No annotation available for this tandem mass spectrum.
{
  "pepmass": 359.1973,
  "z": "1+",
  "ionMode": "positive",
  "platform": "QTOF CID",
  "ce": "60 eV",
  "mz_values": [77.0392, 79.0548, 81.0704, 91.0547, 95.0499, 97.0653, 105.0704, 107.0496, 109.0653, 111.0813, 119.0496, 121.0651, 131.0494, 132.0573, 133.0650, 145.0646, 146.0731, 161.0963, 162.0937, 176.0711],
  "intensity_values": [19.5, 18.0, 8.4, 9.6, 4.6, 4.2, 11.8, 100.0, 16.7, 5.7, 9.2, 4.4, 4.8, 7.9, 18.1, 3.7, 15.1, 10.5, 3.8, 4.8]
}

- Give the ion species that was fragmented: [M+H]+
- Monoisotopic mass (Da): 358.1893
- Parent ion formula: C20H27N2O4+
- Major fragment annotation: 161.0963 C11H13O+, 146.0731 C10H10O+, 133.0650 C9H9O+, 109.0653 C7H9O+, 107.0496 C7H7O+, 105.0704 C8H9+, 79.0548 C6H7+, 77.0392 C6H5+
- What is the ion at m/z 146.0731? C10H10O+
- Which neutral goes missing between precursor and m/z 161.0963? C9H14N2O3
- Key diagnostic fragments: 91.0547 = benzyl/tropylium; 77.0392 = phenyl
- What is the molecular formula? C20H26N2O4
- In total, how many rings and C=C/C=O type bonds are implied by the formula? 9
- Predicted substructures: phenol; methoxy; urea; benzene ring; piperidine; furan
- Annotation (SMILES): COCC(NC(=O)N1CCC(c2ccc(O)cc2)CC1)c1ccc(C)o1
